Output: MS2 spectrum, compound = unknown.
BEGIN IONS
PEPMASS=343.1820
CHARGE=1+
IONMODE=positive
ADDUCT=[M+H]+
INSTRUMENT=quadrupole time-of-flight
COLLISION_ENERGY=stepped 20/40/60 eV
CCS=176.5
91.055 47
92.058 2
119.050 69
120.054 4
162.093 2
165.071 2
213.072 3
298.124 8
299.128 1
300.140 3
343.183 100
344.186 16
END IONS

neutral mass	342.1744
precursor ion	C20H24FN2O2+
fragments	300.140 C18H19FNO2+; 298.124 C18H17FNO2+
neutral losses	C2H7N (dimethylamine or ethylamine) to 298.124
formula	C20H23FN2O2
rdbe	10
groups	amide, alcohol, tertiary amine, benzene ring, pyrrolidine, aryl fluoride
name	1-{3-[(dimethylamino)methyl]benzoyl}-5-(4-fluorophenyl)pyrrolidin-3-ol
smiles	CN(C)Cc1cccc(C(=O)N2CC(O)CC2c2ccc(F)cc2)c1
